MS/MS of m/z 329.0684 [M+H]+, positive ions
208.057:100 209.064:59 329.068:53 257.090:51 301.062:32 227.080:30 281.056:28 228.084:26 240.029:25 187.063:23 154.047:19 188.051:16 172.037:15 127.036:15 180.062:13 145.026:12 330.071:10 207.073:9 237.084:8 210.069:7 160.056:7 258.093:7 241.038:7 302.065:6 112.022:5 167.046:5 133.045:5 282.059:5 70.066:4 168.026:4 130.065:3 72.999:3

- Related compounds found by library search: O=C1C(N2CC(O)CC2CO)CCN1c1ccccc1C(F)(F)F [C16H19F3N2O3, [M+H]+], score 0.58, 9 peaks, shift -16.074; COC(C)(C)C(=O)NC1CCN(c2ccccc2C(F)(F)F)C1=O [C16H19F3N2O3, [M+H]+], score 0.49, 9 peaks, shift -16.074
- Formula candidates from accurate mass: C15H9FN4O4 (+1.0 ppm), C8H15ClFN6O3P (-1.4 ppm), C13H11F3N4OS (+1.7 ppm), C14H13FO8 (+5.1 ppm), C18H11ClF2N2 (+9.9 ppm); 92 CHNOPSFCl formulas within 10 ppm
- What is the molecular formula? C13H11F3N4OS
- Precursor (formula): C13H12F3N4OS+
- Annotated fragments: 240.029 C11H8F2NOS+, 208.057 C11H8F2NO+, 188.051 C11H7FNO+, 180.062 C10H8F2N+, 172.037 C8H5F3N+, 154.047 C8H6F2N+, 145.026 C7H4F3+, 127.036 C7H5F2+
- Candidate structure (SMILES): O=C1C(Sc2cnn[nH]2)CCN1c1ccccc1C(F)(F)F
- Instrument: Bruker timsTOF Pro 2
- Collision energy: 20/40/60 eV combined
- CCS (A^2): 166.2
